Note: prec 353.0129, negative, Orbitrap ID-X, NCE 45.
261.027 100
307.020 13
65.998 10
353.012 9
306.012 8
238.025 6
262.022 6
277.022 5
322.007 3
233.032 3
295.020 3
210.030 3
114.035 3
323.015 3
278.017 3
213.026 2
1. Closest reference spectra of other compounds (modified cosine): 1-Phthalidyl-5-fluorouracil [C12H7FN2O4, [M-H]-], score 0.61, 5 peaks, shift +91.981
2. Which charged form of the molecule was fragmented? [M-H]-
3. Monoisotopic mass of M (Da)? 354.0212
4. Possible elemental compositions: C10H12ClFN4O5S (+0.2 ppm), C16H4F2N4O4 (+0.3 ppm), C13H5F3N4O5 (-2.9 ppm); 78 CHNOPSFCl formulas within 5 ppm
5. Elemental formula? C13H5F3N4O5
6. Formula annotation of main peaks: 322.007 C13H3F3N3O4-, 307.020 C13H4F3N3O3-, 306.012 C13H3F3N3O3-, 277.022 C13H4F3N2O2-, 262.022 C12H3F3N3O-, 261.027 C13H4F3N2O-, 238.025 C12H4N3O3-
7. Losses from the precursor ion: NO2 (a nitro radical) to 307.020
8. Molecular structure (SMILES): N#Cc1c(C(F)(F)F)c([N+](=O)[O-])c(-c2cccc([N+](=O)[O-])c2)[nH]c1=O
9. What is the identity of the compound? SynuClean-D
